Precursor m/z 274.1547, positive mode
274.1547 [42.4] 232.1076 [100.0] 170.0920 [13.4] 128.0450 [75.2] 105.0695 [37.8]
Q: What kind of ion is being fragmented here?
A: [M+H]+
Q: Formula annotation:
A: C15H19N3O2
Q: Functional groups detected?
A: benzene ring; pyrimidine
Q: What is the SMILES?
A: CC(Nc1cc(=O)n(C(C)C)c(=O)[nH]1)c1ccccc1
Q: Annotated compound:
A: Mavacamten
Q: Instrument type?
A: Orbitrap ID-X
Q: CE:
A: NCE 20
